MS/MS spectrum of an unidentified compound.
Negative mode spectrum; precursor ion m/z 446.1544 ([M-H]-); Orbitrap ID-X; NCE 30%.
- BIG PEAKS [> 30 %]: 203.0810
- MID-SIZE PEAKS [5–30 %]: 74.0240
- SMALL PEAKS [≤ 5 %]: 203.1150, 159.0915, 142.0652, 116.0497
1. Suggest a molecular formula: C25H25N3O3S
2. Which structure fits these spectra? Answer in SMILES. CC(C)c1ccc(-c2nc(CC(=O)NC(Cc3c[nH]c4ccccc34)C(=O)O)cs2)cc1
3. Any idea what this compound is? (2S)-3-(1H-indol-3-yl)-2-(2-{2-[4-(propan-2-yl)phenyl]-1,3-thiazol-4-yl}acetamido)propanoic acid
